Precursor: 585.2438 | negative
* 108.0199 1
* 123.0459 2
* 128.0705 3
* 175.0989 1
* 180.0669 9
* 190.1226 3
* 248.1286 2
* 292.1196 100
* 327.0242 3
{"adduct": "[2M-H]-", "formula": "C15H19NO5", "name": "1-[2-(4-methoxyphenoxy)acetyl]piperidine-3-carboxylic acid", "smiles": "C1CC(C(=O)O)CN(C(=O)COc2ccc(OC)cc2)C1", "instrument": "Bruker timsTOF Pro 2", "collision_energy": "40 eV", "ccs": "229.5"}
